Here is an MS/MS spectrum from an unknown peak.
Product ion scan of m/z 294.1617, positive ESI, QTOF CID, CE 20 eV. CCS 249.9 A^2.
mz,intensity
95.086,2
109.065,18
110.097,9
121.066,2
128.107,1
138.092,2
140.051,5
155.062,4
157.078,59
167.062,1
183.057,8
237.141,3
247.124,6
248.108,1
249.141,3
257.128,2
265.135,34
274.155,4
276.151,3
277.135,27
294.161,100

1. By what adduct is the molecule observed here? [M+H]+
2. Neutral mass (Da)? 293.1540
3. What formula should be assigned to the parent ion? C15H21FN3O2+
4. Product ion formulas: 277.135 C15H18FN2O2+, 265.135 C14H18FN2O2+, 157.078 C7H10FN2O+, 110.097 C7H12N+, 109.065 C7H9O+
5. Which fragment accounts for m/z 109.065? C7H9O+
6. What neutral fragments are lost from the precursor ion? H3N (ammonia) to 277.135
7. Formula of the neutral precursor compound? C15H20FN3O2
8. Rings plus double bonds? 7
9. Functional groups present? amide, methoxy, secondary amine, pyridine, aryl fluoride
10. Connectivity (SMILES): COc1ccnc(CNC(=O)C2NCC23CCCC3)c1F
